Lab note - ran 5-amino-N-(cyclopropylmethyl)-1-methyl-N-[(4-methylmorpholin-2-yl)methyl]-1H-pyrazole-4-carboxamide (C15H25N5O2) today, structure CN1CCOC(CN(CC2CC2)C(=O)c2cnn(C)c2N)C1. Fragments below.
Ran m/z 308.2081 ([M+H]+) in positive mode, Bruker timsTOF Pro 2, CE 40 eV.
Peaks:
88.0762 56 <C4H10NO+>
100.0759 28 <C5H10NO+>
112.0761 28 <C6H10NO+>
114.0918 117 <C6H12NO+>
124.0511 1000 <C5H6N3O+>
131.1184 92 <C6H15N2O+>
185.1654 212 <C10H21N2O+>
